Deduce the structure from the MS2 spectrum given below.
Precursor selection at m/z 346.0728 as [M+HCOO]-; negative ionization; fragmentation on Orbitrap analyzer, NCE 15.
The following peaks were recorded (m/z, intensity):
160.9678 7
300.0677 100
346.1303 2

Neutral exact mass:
301.0749
What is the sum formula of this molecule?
C13H17Cl2N3O
Structural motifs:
urea, pyridine, aryl chloride
What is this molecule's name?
N-cycloheptyl-N'-(2,6-dichloro-4-pyridinyl)urea
What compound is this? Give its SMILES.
C1CCCC(NC(=O)Nc2cc(Cl)nc(Cl)c2)CC1
